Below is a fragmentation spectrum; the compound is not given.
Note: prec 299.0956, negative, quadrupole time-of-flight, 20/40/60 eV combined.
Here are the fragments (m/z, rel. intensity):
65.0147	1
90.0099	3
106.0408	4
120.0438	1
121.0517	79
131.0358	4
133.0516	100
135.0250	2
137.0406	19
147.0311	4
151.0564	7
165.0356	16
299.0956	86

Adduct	[M-H]-
Formula	C15H13FN4O2
Smiles	Cc1n[nH]c(NC(=O)C2COc3ccc(F)cc3C2)c1C#N
